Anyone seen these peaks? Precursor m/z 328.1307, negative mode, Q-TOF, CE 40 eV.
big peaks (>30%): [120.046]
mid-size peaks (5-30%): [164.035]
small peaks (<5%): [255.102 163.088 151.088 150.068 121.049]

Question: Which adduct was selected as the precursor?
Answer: [M-H]-
Question: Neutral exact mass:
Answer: 329.1376
Question: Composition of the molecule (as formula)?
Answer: C17H19N3O4
Question: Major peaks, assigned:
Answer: 164.035 C8H6NO3-, 163.088 C9H11N2O-, 151.088 C8H11N2O-, 120.046 C7H6NO-
Question: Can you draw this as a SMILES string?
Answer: CCc1n[nH]c(=O)c(CNC(=O)c2cccc(C(=O)O)c2)c1CC
